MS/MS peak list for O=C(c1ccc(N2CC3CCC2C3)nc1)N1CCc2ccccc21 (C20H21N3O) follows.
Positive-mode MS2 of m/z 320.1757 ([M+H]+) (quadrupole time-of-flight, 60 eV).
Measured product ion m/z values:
77.0389 35 C6H5+
78.0342 52 C5H4N+
79.0546 86 C6H7+
81.0703 59 C6H9+
93.0454 24 C5H5N2+
106.0295 42 C6H4NO+
106.0535 54 C6H6N2+
121.0405 100 C6H5N2O+
123.0561 40
128.0504 22 C9H6N+
135.0564 69 C7H7N2O+
223.0869 23 C14H11N2O+
